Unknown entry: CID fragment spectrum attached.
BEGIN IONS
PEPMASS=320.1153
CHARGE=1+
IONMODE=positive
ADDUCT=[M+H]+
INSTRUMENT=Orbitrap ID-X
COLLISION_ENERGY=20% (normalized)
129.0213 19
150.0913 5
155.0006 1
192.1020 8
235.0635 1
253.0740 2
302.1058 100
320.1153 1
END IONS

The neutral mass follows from [M+H]+ as 320.1153 - 1.0073 = 319.1080 Da.
Accurate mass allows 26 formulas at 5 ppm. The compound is C16H18ClN3O2 (-2.3 ppm, 9 rings plus double bonds).
Sub-formulas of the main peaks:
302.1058 C16H17ClN3O+, loss of water (H2O)
192.1020 C11H14NO2+, loss of C5H5ClN2
150.0913 C9H12NO+, loss of C7H7ClN2O
129.0213 C5H6ClN2+, loss of C11H13NO2
Assign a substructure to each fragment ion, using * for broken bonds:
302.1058 *CCC(CC*)(CC(=O)Nc1ccc(Cl)cn1)n1cccc1
192.1020 *C(=O)CC1(n2cccc2)CCOCC1
150.0913 *C1(n2cccc2)CCOCC1
129.0213 *Nc1ccc(Cl)cn1
Result: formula C16H18ClN3O2, SMILES O=C(CC1(n2cccc2)CCOCC1)Nc1ccc(Cl)cn1
